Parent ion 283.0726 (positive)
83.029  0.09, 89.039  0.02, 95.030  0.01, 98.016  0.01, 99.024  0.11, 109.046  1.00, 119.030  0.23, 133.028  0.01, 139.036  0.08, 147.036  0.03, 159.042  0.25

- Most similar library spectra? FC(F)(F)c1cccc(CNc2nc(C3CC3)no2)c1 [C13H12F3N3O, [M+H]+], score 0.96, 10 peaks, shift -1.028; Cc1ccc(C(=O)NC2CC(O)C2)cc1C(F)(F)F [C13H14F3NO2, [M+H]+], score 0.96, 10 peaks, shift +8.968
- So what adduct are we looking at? [M+H]+
- Formulas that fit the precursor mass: C12H11FN2O5 (+0.4 ppm), C10H13F3N2O2S (+1.2 ppm), C13H15O5P (-1.4 ppm), C12H11F5O2 (-9.2 ppm); 46 CHNOPSFCl formulas within 10 ppm
- Assigned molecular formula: C10H13F3N2O2S
- Groups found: primary amine; sulfonamide; benzene ring; trifluoromethyl
- Inferred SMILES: Cc1ccc(S(=O)(=O)NCCN)cc1C(F)(F)F
- Common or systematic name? N-(2-aminoethyl)-4-methyl-3-(trifluoromethyl)benzene-1-sulfonamide
- Instrument: Bruker timsTOF Pro 2
- Collision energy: 60 eV
- CCS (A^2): 167.2
